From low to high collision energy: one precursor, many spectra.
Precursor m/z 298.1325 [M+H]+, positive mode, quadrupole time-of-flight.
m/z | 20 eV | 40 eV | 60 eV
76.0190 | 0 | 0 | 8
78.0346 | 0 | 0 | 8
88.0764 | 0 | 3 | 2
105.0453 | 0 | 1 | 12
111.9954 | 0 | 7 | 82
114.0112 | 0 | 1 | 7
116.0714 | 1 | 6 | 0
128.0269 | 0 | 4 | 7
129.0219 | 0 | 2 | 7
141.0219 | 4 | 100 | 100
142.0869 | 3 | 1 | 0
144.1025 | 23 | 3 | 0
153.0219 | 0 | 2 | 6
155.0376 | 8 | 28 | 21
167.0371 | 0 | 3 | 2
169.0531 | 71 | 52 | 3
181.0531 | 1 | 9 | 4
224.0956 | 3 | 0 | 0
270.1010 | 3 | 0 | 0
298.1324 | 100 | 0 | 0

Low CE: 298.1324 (C14H21ClN3O2+) most intense. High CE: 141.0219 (C6H6ClN2+) most intense.
Anyone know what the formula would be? C14H20ClN3O2. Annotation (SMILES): CCOC(=O)CN1CCCN(c2ncccc2Cl)CC1.
